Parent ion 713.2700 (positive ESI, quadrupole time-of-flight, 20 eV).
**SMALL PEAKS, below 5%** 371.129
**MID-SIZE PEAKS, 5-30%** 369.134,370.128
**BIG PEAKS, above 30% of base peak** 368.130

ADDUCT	[2M+Na]+
NEUTRAL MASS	345.1399
FORMULA	C19H23NO3S
PRECURSOR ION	C38H46N2NaO6S2+
